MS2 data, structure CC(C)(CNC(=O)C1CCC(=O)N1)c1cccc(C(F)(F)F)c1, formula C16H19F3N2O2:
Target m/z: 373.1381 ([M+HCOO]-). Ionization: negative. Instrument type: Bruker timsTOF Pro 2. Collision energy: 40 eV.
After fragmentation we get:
s [over 30%]: [187.074]
m [5 to 30%]: [139.049 / 139.052 / 327.130]
CCS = 182.8
